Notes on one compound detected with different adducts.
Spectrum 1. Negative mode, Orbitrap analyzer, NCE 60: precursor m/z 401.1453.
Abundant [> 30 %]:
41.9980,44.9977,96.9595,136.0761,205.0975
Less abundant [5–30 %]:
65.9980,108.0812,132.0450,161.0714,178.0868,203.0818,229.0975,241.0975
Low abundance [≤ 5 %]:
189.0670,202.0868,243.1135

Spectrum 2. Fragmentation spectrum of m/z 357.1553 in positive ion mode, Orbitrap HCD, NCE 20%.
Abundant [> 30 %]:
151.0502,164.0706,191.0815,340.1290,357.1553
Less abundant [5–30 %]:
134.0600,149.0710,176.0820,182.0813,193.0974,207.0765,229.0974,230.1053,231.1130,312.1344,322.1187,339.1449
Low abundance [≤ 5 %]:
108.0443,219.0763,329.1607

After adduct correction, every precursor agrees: 356.1471 from 401.1453 as [M+HCOO]-, 356.1480 from 357.1553 as [M+H]+.
- Empirical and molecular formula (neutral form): C18H20N4O4
- Note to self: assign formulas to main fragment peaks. from the [M+HCOO]- precursor, 229.0975 C13H13N2O2-, 205.0975 C11H13N2O2-, 203.0818 C11H11N2O2-, 136.0761 C8H10NO-, 41.9980 CNO-
- Structure, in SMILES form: CC(C)c1cc(C(=O)N2CC3CC2C3c2ocnc2C(N)=O)cc(=O)[nH]1
